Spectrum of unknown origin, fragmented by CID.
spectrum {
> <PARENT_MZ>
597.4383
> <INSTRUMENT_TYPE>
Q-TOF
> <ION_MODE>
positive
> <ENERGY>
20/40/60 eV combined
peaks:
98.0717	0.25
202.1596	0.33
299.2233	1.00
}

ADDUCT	[2M+H]+
PRECURSOR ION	C36H53N8+
FORMULA	C18H26N4
GROUPS	secondary amine, benzene ring
SMILES	CCn1cnnc1CNC1CCC(C)(c2ccccc2)CC1
